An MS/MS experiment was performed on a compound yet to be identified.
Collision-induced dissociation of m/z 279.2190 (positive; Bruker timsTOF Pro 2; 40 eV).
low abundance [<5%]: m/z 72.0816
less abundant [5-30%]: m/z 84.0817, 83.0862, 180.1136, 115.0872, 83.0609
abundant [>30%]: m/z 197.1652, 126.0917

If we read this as [M+H]+, the neutral should be 279.2190 - 1.0073 = 278.2117 Da.
Accurate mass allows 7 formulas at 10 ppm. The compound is C15H26N4O (+3.8 ppm, 5 rings plus double bonds).
Fragment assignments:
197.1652 C11H21N2O+, loss of C4H6N2
180.1136 C9H14N3O+, loss of C6H13N
126.0917 C7H12NO+, loss of C8H15N3
115.0872 C5H11N2O+, loss of C10H16N2
84.0817 C5H10N+, loss of C10H17N3O
83.0862 C6H11+, loss of C9H16N4O
83.0609 C4H7N2+, loss of C11H20N2O
72.0816 C4H10N+, loss of C11H17N3O
Fragment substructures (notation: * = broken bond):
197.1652 *CC(C)CNC(=O)N1CCCC1(C)C
180.1136 *C(=O)NCC(C)Cn1ccnc1C
126.0917 *C(=O)N1CCCC1(C)C
83.0862 *CCCC(*)(C)C
On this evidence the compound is 2,2-dimethyl-N-[2-methyl-3-(2-methyl-1H-imidazol-1-yl)propyl]pyrrolidine-1-carboxamide (C15H26N4O), SMILES Cc1nccn1CC(C)CNC(=O)N1CCCC1(C)C.
